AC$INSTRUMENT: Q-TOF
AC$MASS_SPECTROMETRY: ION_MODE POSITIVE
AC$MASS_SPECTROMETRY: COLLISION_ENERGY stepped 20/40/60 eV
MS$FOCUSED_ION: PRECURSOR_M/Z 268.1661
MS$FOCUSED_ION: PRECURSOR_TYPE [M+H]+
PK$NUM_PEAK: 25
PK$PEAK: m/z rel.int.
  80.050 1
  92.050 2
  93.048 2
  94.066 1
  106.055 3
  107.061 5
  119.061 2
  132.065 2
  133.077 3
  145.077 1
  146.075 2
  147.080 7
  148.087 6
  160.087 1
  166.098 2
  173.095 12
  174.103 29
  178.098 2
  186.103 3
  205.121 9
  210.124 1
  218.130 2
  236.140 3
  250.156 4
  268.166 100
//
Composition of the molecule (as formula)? C13H21N3O3. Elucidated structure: COCc1nc(C)cc(N2CC(OC)CC2CO)n1.
